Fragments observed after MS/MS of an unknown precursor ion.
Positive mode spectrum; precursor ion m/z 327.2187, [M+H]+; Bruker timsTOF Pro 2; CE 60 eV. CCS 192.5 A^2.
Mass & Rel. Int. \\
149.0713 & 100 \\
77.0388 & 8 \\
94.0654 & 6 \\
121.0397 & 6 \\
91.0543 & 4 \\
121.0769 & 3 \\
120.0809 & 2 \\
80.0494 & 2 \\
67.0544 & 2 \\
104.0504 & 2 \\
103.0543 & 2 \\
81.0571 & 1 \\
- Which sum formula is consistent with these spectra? C19H26N4O
- SMILES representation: CC(C)c1ccc(C(N)CNC(=O)c2n[nH]c3c2CCCC3)cc1
